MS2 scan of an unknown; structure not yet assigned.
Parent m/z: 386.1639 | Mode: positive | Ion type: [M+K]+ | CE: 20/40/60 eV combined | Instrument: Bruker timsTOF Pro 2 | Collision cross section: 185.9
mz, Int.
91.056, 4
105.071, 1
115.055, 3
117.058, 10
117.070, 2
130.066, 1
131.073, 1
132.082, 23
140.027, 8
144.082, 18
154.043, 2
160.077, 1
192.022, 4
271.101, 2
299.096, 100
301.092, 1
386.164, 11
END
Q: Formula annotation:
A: C19H26FN3O2
Q: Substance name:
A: N-(1-acetylpiperidin-4-yl)-2-(8-fluoro-5-methyl-1,2,3,4-tetrahydroquinolin-1-yl)acetamide
Q: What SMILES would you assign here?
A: CC(=O)N1CCC(NC(=O)CN2CCCc3c(C)ccc(F)c32)CC1
